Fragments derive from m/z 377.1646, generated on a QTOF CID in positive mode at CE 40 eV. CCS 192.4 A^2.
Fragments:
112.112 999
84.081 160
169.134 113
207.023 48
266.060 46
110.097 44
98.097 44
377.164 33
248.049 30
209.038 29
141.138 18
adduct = [M+H]+
formula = C18H24N4O3S
smiles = c1ccc(S(N)(=O)=O)c2ccnc(C(=O)N(C)CC3CCCN3CC)c12
name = N-[(1-ethylpyrrolidin-2-yl)methyl]-N-methyl-5-sulfamoylisoquinoline-1-carboxamide
